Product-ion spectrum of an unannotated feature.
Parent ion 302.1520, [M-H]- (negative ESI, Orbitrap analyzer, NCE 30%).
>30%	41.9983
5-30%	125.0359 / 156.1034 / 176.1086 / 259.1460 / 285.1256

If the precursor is [M-H]-, then M = 302.1520 + 1.0073 = 303.1593 Da.
Of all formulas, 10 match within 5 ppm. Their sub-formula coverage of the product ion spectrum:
C11H24F3N3OS +0.2 ppm, 64%
C13H22FN3O4 -0.5 ppm, 73%
C9H21N9OS +1.0 ppm, 64%
C14H26NO4P -2.2 ppm, 59%
C16H21N3O3 +3.2 ppm, 100%
Most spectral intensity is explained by C16H21N3O3; it sits at +3.2 ppm with RDBE 8.
Peak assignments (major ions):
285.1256 C16H17N2O3-, loss of ammonia (H3N)
259.1460 C15H19N2O2-, loss of isocyanic acid (CHNO)
176.1086 C11H14NO-, loss of C5H6N2O2
125.0359 C5H5N2O2-, loss of C11H15NO
41.9983 CNO-, loss of C15H20N2O2; cyanate
Structural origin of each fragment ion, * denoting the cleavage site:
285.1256 *C(=O)NC1(C(=O)N2CCC(c3ccc(O)cc3)CC2)CC1
259.1460 *NC1(C(=O)N2CCC(c3ccc(O)cc3)CC2)CC1
176.1086 *N1CCC(c2ccc(O)cc2)CC1
125.0359 *C(=O)C1(NC(N)=O)CC1
Best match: NC(=O)NC1(C(=O)N2CCC(c3ccc(O)cc3)CC2)CC1 [C16H21N3O3]
